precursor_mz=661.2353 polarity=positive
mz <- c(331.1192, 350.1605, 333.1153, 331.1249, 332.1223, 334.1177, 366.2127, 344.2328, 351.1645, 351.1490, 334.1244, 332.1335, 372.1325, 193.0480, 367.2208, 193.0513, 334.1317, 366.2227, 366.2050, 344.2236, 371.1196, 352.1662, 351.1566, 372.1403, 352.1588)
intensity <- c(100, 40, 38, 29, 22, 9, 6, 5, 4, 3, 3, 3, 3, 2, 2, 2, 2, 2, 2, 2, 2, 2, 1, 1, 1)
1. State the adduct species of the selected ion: [2M+H]+
2. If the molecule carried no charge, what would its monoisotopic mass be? 330.1135
3. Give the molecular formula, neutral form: C18H19ClN2O2
4. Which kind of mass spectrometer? Bruker timsTOF Pro 2
5. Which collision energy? 20 eV
6. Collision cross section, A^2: 262.9
